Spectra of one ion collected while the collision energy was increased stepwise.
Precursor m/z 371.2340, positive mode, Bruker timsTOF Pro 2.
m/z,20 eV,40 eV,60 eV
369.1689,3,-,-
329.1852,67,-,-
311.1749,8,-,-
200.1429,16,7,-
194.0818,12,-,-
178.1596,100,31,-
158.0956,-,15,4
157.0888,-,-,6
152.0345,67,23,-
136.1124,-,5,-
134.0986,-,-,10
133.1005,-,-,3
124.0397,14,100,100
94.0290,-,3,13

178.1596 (C12H20N+) dominates at low energy and 124.0397 (C6H6NO2+) at high energy.
How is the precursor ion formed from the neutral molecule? [M+H]+. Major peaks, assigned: 329.1852 C19H25N2O3+; 200.1429 C14H18N+; 194.0818 C10H12NO3+; 178.1596 C12H20N+; 158.0956 C11H12N+; 152.0345 C7H6NO3+; 124.0397 C6H6NO2+; 94.0290 C5H4NO+. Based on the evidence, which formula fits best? C22H30N2O3. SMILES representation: CC(C)Oc1ncccc1OCC(=O)Nc1c(C(C)C)cccc1C(C)C. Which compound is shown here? N-[2,6-bis(propan-2-yl)phenyl]-2-{[2-(propan-2-yloxy)pyridin-3-yl]oxy}acetamide.
